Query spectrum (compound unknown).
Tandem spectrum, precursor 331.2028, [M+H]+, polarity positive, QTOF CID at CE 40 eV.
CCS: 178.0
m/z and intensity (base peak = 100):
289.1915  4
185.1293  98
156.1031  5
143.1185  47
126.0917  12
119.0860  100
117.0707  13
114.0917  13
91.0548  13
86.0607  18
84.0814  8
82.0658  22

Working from [M+H]+: M = 331.2028 - 1.0073 = 330.1955 Da.
Against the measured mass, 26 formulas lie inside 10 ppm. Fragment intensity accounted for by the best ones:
C12H26N8OS +1.5 ppm, 100%
C19H26N2O3 +3.6 ppm, 100%
C13H27N6O2P +6.7 ppm, 100%
Coverage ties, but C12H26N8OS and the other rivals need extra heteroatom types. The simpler C19H26N2O3 is right (+3.6 ppm; RDBE 8).
Assign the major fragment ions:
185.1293 C9H17N2O2+, loss of C10H10O
143.1185 C7H15N2O+, loss of C12H12O2
119.0860 C9H11+, loss of C10H16N2O3
114.0917 C6H12NO+, loss of C13H15NO2
91.0548 C7H7+, loss of C12H20N2O3; benzyl/tropylium
86.0607 C4H8NO+, loss of C15H19NO2
82.0658 C5H8N+, loss of C14H19NO3
Fragment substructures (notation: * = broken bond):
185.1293 *N1CCC2OCCN(C(C)=O)C2C1
143.1185 *N1CCC2OCCN(*)C2C1
119.0860 *Cc1ccccc1CC
86.0607 *CCN(*)C(C)=O
So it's CCc1ccccc1CC(=O)N1CCC2OCCN(C(C)=O)C2C1, which fits C19H26N2O3.
Note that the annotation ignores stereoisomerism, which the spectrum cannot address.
